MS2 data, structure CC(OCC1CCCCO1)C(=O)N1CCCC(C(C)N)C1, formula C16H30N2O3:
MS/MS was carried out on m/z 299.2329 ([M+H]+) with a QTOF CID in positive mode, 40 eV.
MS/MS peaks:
81.071 1.00 "C6H9+"
99.081 0.96 "C6H11O+"
112.113 0.87 "C7H14N+"
79.055 0.27 "C6H7+"
110.097 0.20 "C7H12N+"
138.128 0.17 "C9H16N+"
72.082 0.13 "C4H10N+"
155.155 0.12 "C9H19N2+"
Ion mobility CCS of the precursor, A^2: 166.2
